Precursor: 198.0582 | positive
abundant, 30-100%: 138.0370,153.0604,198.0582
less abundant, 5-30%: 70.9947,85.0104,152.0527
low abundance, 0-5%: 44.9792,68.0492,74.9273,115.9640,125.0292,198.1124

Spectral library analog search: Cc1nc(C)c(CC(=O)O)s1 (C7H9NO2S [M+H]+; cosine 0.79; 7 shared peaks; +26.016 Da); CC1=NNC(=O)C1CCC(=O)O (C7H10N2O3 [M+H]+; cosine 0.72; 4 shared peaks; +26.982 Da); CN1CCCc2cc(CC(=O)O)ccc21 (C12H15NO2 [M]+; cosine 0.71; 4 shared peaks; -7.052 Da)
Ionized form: [M+H]+
Proposed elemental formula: C9H11NO2S
Give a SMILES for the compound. c1(C)nc(C2CC2)sc1CC(=O)O
Which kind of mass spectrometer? Orbitrap ID-X
Collision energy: stepped or merged NCE 20/45/60
